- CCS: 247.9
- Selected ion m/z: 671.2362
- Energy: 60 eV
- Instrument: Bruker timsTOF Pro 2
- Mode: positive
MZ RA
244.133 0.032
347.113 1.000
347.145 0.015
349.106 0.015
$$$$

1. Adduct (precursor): [2M+Na]+
2. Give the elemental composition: C16H21ClN2O3
3. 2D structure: O=C(c1cccc(Cl)c1C)N1CCCC1(COC)C(=O)NC
4. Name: 1-(3-chloro-2-methylbenzoyl)-2-(methoxymethyl)-N-methylpyrrolidine-2-carboxamide
